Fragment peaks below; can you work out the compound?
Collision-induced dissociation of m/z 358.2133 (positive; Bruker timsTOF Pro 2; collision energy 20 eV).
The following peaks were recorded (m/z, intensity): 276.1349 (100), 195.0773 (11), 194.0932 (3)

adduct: [M+H]+
formula: C20H27N3O3
smiles: O=C(NC1CN(C(=O)c2ccnc(OC3CCCCC3)c2)C1)C1CCC1
name: N-{1-[2-(cyclohexyloxy)pyridine-4-carbonyl]azetidin-3-yl}cyclobutanecarboxamide
